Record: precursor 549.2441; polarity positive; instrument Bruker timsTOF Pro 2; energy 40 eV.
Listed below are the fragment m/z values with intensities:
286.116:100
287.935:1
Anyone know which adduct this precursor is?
[2M+Na]+
How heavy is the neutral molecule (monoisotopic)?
263.1270
Formula:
C13H17N3O3
Fragment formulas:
286.116 C13H17N3NaO3+
double_bond_equivalents:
7
